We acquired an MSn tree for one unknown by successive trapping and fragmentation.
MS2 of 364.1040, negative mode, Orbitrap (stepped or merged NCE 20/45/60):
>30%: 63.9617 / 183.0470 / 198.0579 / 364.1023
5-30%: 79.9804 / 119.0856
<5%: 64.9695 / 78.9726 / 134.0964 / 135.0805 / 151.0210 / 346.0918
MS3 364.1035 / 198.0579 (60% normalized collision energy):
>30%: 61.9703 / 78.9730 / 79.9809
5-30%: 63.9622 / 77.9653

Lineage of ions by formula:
C18H22NO3S2-, minus C9H10OS gives C9H12NO2S-
Which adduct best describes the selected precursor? [M-H]-
Formula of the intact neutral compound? C18H23NO3S2
Proposed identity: N-[(4-hydroxy-4,5,6,7-tetrahydro-1-benzothiophen-4-yl)methyl]-2,4,5-trimethylbenzene-1-sulfonamide
Proposed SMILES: Cc1cc(C)c(S(=O)(=O)NCC2(O)CCCc3sccc32)cc1C
